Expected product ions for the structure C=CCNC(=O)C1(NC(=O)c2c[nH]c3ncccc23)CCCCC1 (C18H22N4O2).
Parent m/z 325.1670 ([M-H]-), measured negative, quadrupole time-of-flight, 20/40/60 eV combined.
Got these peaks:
- Strong, over 30%: 117.046 [C7H5N2-],325.167 [C18H21N4O2-]
- Medium, 5 to 30%: 142.042 [C8H4N3-],181.135 [C10H17N2O-],207.114 [C11H15N2O2-]
- Weak, up to 5%: 307.156 [C18H19N4O-]
